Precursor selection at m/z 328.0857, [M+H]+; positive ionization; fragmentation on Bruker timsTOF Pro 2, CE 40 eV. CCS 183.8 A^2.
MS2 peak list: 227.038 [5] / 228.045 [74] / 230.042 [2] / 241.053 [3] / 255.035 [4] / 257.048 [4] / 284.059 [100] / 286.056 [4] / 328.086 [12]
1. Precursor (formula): C17H15ClN3O2+
2. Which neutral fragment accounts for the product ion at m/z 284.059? C2H4O
3. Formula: C17H14ClN3O2
4. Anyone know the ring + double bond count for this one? 12
5. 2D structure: O=C(c1ccc2ncn(-c3ccc(Cl)cc3)c2c1)N1CC(O)C1
